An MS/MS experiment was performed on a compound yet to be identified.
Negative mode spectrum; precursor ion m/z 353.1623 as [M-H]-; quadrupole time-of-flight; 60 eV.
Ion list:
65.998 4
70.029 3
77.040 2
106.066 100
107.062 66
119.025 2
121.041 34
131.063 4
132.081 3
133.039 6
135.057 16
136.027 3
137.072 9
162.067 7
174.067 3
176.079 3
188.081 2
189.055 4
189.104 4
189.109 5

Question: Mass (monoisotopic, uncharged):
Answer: 354.1692
Question: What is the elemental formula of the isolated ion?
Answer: C19H21N4O3-
Question: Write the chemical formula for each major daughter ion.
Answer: 137.072 C7H9N2O-; 135.057 C7H7N2O-; 121.041 C6H5N2O-; 107.062 C6H7N2-; 106.066 C7H8N-
Question: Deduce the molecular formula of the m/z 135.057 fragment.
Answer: C7H7N2O-
Question: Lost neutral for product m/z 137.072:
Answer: C12H12N2O2
Question: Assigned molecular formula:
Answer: C19H22N4O3
Question: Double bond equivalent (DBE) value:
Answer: 11
Question: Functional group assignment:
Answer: amide; lactam; benzene ring; piperazine; pyrazole
Question: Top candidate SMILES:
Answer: Cc1ccc(N2CCN(C(=O)c3c[nH]nc3C3CCOC3)CC2=O)cc1
